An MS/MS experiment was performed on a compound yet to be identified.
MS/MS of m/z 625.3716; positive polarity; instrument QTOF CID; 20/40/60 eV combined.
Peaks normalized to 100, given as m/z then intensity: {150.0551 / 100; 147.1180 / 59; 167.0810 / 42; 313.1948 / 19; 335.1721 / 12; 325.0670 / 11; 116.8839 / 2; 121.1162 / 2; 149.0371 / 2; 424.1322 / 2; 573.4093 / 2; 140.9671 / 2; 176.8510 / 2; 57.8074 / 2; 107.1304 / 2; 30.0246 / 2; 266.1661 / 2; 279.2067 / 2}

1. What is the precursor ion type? [2M+H]+
2. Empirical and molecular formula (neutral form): C19H24N2O2
3. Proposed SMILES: CCc1ccc(C(C)(C)NC(=O)Cn2ccc(C)cc2=O)cc1
